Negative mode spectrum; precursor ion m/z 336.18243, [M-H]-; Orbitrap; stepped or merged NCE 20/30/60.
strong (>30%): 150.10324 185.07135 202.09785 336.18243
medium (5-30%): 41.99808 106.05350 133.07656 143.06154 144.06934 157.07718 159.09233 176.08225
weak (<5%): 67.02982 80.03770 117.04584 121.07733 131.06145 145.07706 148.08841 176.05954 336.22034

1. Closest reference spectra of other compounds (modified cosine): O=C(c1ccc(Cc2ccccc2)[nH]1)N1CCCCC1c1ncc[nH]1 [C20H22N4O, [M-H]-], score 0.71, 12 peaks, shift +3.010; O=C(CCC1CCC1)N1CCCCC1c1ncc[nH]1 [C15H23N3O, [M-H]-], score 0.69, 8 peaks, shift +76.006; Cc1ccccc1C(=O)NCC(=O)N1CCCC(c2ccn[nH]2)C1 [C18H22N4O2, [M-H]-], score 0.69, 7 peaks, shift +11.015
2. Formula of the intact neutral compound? C19H23N5O
3. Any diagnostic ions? 41.99808 = cyanate
4. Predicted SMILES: CCc1nc2ccccc2n1CC(=O)N1CCCCC1c1ncc[nH]1
